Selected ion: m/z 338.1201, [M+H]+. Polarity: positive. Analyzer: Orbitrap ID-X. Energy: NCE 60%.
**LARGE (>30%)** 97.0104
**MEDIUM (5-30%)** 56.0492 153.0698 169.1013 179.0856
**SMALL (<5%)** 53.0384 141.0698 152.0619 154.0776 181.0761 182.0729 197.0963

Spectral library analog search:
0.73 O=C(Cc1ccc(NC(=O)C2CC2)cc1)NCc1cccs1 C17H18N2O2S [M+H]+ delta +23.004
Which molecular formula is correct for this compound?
C20H19NO2S
What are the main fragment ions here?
197.0963 C14H13O+, 179.0856 C14H11+, 169.1013 C13H13+, 154.0776 C12H10+, 153.0698 C12H9+, 97.0104 C5H5S+, 56.0492 C3H6N+
Key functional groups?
amide; benzene ring; thiophene
SMILES:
CC(Oc1ccc(-c2ccccc2)cc1)C(=O)NCc1cccs1
